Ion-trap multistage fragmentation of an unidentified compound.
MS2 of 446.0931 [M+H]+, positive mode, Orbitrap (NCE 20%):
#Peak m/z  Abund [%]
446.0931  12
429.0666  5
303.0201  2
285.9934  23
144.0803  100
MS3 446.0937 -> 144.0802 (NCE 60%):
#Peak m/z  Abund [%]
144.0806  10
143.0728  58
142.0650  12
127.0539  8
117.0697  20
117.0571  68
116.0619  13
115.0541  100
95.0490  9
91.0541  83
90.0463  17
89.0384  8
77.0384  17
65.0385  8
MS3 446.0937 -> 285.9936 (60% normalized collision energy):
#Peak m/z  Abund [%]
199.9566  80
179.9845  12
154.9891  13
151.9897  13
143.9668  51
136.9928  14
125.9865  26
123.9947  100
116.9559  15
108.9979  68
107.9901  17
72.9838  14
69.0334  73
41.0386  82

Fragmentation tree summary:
C21H21ClN3O4S+ -(C11H11ClN2O4S)-> C10H10N+
C21H21ClN3O4S+ -(C10H12N2)-> C11H9ClNO4S+
Give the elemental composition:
C21H20ClN3O4S
Structure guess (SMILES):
CC1CS(=O)(=O)N(c2ccc(C(=O)NCCc3c[nH]c4ccccc34)c(Cl)c2)C1=O
